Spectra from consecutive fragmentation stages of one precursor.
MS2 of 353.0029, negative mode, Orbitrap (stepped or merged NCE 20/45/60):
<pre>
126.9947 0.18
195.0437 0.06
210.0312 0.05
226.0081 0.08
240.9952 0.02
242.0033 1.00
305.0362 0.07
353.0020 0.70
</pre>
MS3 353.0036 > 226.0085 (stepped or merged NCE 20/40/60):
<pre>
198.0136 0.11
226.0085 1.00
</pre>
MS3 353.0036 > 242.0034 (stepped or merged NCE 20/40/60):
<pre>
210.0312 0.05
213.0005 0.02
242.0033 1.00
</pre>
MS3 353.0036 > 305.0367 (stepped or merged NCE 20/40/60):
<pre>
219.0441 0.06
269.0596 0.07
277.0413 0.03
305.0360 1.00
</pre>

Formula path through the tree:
C19H10ClO3S- -(C6H4ClO)-> C13H6O2S-
C19H10ClO3S- -(C6H4Cl)-> C13H6O3S-
C19H10ClO3S- -(OS)-> C19H10ClO2-
1. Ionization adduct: [M-H]-
2. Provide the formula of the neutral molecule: C19H11ClO3S
3. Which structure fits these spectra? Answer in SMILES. O=C1C([S+]([O-])c2ccc(Cl)cc2)=C(O)c2cccc3cccc1c23
